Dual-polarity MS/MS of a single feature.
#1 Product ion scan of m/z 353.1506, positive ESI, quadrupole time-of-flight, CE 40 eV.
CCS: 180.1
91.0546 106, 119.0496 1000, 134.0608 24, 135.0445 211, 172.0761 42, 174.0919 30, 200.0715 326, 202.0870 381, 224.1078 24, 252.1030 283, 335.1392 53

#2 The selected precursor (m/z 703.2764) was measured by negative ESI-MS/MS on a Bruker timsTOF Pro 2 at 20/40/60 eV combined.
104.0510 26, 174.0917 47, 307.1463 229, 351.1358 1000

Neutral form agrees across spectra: 352.1433 from 353.1506 as [M+H]+, 352.1418 from 703.2764 as [2M-H]-.
Give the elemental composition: C20H20N2O4. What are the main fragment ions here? from the [M+H]+ precursor, 252.1030 C16H14NO2+, 202.0870 C12H12NO2+, 200.0715 C12H10NO2+, 135.0445 C8H7O2+, 119.0496 C8H7O+. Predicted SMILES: O=C(O)c1cccc(CNC(=O)c2cccc(CN3CCCC3=O)c2)c1.
